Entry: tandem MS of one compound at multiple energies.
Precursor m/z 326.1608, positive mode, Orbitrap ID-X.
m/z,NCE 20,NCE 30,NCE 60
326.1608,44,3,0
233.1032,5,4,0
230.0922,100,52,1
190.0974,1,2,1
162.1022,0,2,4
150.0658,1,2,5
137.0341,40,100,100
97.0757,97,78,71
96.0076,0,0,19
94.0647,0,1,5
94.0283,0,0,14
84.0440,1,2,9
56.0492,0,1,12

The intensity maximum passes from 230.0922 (C12H12N3O2+) at low energy to 137.0341 (C6H5N2O2+) at high energy.
What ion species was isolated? [M+H]+. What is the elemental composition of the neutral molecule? C17H19N5O2. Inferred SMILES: CC1=C(C(=O)Nc2ccccc2)C(c2cn(C)nc2C)NC(=O)N1.
